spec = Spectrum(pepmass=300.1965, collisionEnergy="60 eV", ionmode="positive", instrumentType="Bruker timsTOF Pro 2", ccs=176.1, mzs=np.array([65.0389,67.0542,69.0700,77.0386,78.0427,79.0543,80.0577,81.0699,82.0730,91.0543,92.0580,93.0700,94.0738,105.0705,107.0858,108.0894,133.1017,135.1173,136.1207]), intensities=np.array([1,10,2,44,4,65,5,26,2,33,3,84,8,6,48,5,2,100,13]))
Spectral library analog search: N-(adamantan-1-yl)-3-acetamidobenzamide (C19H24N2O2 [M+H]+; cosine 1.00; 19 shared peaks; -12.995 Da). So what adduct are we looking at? [M+H]+. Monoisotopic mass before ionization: 299.1885. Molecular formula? C19H25NO2. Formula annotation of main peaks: 135.1173 C10H15+, 107.0858 C8H11+, 93.0700 C7H9+, 91.0543 C7H7+, 81.0699 C6H9+, 79.0543 C6H7+, 77.0386 C6H5+, 67.0542 C5H7+. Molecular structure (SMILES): C12CC3CC(C1)CC(NC(=O)Cc1ccccc1OC)(C3)C2. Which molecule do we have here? N-(adamantan-1-yl)-2-(2-methoxyphenyl)acetamide.
